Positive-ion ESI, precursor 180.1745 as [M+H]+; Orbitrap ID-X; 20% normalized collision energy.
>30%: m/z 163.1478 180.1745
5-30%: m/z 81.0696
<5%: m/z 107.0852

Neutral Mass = 179.1674
Fragments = 163.1478 C12H19+; 81.0696 C6H9+
Formula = C12H21N
Class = Organic nitrogen compounds > Organonitrogen compounds > Amines
Smiles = CC(N)C12CC3CC(CC(C3)C1)C2
Name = rimantadine
